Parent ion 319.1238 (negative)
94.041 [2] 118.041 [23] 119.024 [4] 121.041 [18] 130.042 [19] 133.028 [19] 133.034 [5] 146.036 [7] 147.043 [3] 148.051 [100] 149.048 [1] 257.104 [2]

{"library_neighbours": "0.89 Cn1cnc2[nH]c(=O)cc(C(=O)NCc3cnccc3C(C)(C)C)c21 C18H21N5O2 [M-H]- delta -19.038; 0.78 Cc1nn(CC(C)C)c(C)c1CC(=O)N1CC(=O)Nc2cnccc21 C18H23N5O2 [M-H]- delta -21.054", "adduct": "[M-H]-", "candidate_formulas": "C16H26Cl2O2 (+0.3 ppm), C15H26ClO3P (+0.8 ppm), C15H20N4O2S (+1.2 ppm), C9H22F2N4O4S (-6.0 ppm); 47 CHNOPSFCl formulas within 10 ppm", "formula": "C15H20N4O2S", "fragments": "148.051 C7H6N3O-; 146.036 C7H4N3O-; 130.042 C7H4N3-; 119.024 C6H3N2O-; 118.041 C6H4N3-", "smiles": "CCSC1CCCC1NC(=O)c1cc(=O)[nH]c2ncn(C)c12", "instrument": "Bruker timsTOF Pro 2", "collision_energy": "40 eV", "ccs": "175.1"}
